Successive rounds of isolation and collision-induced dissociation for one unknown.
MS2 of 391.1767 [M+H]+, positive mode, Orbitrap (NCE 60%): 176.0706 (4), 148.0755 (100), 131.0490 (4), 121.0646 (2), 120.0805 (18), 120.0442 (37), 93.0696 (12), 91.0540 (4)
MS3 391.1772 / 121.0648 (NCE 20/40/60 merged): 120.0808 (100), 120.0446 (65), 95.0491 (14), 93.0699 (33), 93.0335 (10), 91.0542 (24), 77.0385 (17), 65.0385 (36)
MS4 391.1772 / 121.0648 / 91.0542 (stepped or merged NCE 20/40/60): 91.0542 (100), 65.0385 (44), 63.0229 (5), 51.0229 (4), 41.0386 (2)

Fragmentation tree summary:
C22H23N4O3+, minus C14H14N4O2 gives C8H9O+, minus CH2O gives C7H7+
Question: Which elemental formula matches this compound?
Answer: C22H22N4O3
Question: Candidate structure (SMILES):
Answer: CC1Oc2ccccc2N(CC(=O)NCc2ccccc2Cn2ccnc2)C1=O
